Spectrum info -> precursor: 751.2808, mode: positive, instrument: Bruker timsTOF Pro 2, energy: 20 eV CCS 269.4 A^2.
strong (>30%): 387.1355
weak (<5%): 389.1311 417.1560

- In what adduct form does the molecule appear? [2M+Na]+
- Molecular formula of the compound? C18H24N2O4S
